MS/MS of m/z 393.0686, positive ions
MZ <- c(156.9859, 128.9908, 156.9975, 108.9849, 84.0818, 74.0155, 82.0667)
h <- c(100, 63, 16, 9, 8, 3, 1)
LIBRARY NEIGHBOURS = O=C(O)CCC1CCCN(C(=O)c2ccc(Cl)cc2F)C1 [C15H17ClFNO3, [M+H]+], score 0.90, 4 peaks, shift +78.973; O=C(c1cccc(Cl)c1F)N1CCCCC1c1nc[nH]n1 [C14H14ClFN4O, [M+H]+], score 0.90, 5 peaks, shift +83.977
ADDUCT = [M+H]+
FORMULA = C15H18ClFN2O5S
PRECURSOR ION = C15H19ClFN2O5S+
DIAGNOSTIC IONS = 84.0818 = tetrahydropyridinium (piperidine type)
SMILES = CS(=O)(=O)N1CCC(N(CC(=O)O)C(=O)c2ccc(F)cc2Cl)CC1
INSTRUMENT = Bruker timsTOF Pro 2
COLLISION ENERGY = 60 eV
CCS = 181.1
